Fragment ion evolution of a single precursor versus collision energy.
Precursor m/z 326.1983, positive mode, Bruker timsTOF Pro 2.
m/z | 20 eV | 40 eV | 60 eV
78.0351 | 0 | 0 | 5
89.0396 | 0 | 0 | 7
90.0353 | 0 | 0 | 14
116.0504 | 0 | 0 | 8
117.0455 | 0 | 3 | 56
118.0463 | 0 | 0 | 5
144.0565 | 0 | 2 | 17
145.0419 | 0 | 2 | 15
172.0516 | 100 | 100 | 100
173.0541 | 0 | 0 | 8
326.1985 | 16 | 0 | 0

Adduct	[M+H]+
Formula	C18H23N5O
Smiles	c1(C(=O)N2CCN(C3CCCC3)CC2)cccnc1-n1cccn1
